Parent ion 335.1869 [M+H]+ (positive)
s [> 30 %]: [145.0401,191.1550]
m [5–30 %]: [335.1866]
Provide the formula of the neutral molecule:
C20H22N4O
Suggested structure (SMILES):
C1CN(c2cccc(C)c2C)CCN1C(=O)c1c[nH]c2ncccc12
Identify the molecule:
1-(2,3-dimethylphenyl)-4-{1H-pyrrolo[2,3-b]pyridine-3-carbonyl}piperazine
Instrument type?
Bruker timsTOF Pro 2
CE:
20 eV
Collision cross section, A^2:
184.2
